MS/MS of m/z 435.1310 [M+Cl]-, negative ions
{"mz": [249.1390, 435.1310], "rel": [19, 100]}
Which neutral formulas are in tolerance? C17H26ClFN6S (+0.9 ppm), C22H25FN2O2S (-1.2 ppm), C9H21F5N8O4 (+2.5 ppm); 63 CHNOPSFCl formulas within 5 ppm. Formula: C22H25FN2O2S. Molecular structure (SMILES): Fc1cccc(CNC(=O)C2(C)CCCN(C(=O)CSc3ccccc3)C2)c1. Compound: N-[(3-FLUOROPHENYL)METHYL]-3-METHYL-1-[2-(PHENYLSULFANYL)ACETYL]PIPERIDINE-3-CARBOXAMIDE. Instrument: Orbitrap ID-X. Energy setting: NCE 15/20/60 merged.
